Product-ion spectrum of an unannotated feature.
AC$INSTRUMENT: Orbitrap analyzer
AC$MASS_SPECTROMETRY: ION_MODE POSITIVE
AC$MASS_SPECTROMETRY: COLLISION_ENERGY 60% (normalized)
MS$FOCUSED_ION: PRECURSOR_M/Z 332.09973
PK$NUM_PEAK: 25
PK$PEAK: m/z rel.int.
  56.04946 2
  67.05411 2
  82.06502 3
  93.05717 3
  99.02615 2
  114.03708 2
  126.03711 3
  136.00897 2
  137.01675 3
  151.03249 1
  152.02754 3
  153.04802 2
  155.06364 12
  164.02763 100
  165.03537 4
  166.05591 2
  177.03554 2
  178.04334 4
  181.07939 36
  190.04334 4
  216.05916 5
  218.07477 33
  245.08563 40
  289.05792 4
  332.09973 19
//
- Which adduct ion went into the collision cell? [M+H]+
- Computed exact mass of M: 331.0925
- PRECURSOR_FORMULA: C15H18N5S2+
- Assign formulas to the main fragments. 218.07477 C11H12N3S+, 216.05916 C11H10N3S+, 181.07939 C9H13N2S+, 164.02763 C7H6N3S+, 155.06364 C7H11N2S+
- Ion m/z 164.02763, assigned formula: C7H6N3S+
- Loss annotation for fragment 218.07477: C4H6N2S
- Candidate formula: C15H17N5S2
- Determine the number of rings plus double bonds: 10
- Groups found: aniline nitrogen, piperidine, thiophene, pyrimidine
- Tentative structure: CCc1nnc(C2CCN(c3ncnc4ccsc34)CC2)s1
- Identity: 4-(5-ethyl-1,3,4-thiadiazol-2-yl)-1-{thieno[3,2-d]pyrimidin-4-yl}piperidine
